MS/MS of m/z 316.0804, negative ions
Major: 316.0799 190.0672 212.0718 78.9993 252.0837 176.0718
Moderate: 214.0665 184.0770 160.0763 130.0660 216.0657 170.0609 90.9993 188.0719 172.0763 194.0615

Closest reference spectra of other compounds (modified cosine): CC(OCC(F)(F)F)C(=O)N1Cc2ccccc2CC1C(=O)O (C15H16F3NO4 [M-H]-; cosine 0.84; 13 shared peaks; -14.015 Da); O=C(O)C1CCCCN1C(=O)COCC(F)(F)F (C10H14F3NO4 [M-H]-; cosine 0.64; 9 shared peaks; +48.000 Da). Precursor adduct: [M-H]-. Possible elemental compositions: C14H14F3NO4 (+0.6 ppm), C10H19ClF2N3O2P (+1.7 ppm), C12H22ClF2NS2 (+8.4 ppm), C9H15N7O4S (-9.3 ppm); 57 CHNOPSFCl formulas within 10 ppm. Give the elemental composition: C14H14F3NO4. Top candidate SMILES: O=C(O)C1Cc2ccccc2CN1C(=O)COCC(F)(F)F. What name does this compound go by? 2-[2-(2,2,2-trifluoroethoxy)acetyl]-1,2,3,4-tetrahydroisoquinoline-3-carboxylic acid. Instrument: Bruker timsTOF Pro 2. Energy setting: 20/40/60 eV combined. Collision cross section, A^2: 179.5.
